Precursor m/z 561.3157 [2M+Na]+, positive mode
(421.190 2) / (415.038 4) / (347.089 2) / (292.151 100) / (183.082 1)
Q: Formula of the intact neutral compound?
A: C14H23NO4
Q: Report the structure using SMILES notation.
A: C=C(C)CC(C)C(=O)N1CCC(COC)(C(=O)O)C1
Q: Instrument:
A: Bruker timsTOF Pro 2
Q: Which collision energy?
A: 20/40/60 eV combined
